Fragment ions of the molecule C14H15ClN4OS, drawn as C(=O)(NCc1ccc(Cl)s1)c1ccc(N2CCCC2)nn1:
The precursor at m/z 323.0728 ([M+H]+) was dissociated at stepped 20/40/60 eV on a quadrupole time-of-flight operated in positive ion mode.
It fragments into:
87.000/2; 95.061/2; 120.081/4; 130.972/54 [C5H4ClS+]; 138.001/6 [C6H4NOS+]; 148.080/5; 150.103/4 [C8H12N3+]; 151.062/2 [C6H7N4O+]; 151.111/2; 175.099/3 [C9H11N4+]; 176.082/7 [C9H10N3O+]; 193.109/16 [C9H13N4O+]; 205.109/8 [C10H13N4O+]; 287.096/2 [C14H15N4OS+]; 323.074/100 [C14H16ClN4OS+]
CCS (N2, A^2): 183.5
